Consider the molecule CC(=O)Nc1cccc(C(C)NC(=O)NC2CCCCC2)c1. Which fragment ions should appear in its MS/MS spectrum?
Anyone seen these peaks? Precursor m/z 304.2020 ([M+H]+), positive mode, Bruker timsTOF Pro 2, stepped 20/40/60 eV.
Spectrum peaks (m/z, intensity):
(77.0392,70)
(83.0859,234)
(91.0550,31)
(93.0583,41)
(93.0706,32)
(94.0656,46)
(100.1129,999)
(103.0550,152)
(118.0660,44)
(119.0735,37)
(120.0817,991)
(143.1186,149)
(144.0819,43)
(162.0922,678)
(205.0978,31)
(304.2020,49)
Collision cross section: 173.6
